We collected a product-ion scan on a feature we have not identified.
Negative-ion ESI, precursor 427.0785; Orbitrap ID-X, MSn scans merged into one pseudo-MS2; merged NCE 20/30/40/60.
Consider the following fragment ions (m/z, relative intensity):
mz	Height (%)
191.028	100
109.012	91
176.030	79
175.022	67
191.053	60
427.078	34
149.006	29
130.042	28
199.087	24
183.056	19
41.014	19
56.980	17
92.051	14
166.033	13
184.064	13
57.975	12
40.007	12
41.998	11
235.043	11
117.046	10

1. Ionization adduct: [M-H]-
2. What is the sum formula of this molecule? C21H20N2O4S2
3. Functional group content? carboxylic acid, amide, methoxy, thioether, benzene ring, thiazole
4. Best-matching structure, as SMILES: COc1ccc(-c2nc(NC(=O)CSc3ccccc3)sc2CCC(=O)O)cc1
